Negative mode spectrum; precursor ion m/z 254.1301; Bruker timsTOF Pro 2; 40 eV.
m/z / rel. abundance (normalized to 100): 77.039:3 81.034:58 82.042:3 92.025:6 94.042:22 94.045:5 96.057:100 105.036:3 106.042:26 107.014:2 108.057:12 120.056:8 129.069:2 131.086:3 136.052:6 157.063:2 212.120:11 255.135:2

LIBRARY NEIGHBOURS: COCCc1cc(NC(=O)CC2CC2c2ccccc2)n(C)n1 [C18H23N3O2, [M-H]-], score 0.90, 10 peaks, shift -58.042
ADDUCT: [M-H]-
NEUTRAL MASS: 255.1372
CANDIDATE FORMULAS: C15H17N3O (+0.8 ppm), C13H22NO2P (-5.6 ppm), C8H14FN9 (+6.9 ppm); 10 CHNOPSFCl formulas within 10 ppm
FORMULA: C15H17N3O
FRAGMENTS: 212.120 C13H14N3-, 136.052 C6H6N3O-, 120.056 C6H6N3-, 108.057 C5H6N3-, 106.042 C5H4N3-, 96.057 C4H6N3-, 94.042 C4H4N3-, 81.034 C5H5O-
SMILES: C(=O)(CC1CC1c1ccccc1)Nc1ccnn1C
